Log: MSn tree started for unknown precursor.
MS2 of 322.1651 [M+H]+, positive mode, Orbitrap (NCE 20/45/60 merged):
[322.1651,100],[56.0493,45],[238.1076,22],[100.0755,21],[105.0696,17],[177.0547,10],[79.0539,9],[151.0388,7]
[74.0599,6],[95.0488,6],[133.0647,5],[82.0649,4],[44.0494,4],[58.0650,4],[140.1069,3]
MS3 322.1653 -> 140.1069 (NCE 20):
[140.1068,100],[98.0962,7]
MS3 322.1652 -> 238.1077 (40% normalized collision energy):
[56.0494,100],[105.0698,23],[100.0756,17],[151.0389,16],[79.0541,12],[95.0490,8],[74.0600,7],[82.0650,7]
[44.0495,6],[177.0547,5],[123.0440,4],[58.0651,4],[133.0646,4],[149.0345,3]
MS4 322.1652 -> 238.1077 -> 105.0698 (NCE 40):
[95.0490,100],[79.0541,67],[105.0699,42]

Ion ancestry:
C17H24NO5+ -(C9H10O4)-> C8H14NO+
C17H24NO5+ -(C5H8O)-> C12H16NO4+ -(C4H7NO4)-> C8H9+
1. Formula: C17H23NO5
2. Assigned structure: O=C(O)c1ccc(OCC(O)CN2CCOCC23CCC3)cc1
